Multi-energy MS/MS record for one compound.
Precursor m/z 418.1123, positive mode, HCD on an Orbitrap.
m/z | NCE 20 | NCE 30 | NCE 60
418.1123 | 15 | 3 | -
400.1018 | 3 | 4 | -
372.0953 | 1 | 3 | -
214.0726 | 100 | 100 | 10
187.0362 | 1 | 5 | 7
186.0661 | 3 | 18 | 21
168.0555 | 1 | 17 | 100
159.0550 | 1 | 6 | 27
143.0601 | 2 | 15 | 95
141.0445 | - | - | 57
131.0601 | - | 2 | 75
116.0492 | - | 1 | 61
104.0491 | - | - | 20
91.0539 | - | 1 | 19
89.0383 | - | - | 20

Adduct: [M+H]+
Formula: C19H14F3N5O3
Smiles: O=c1c2nnn(-c3ccccc3)c2ncn1CC(O)c1ccc(OC(F)(F)F)cc1
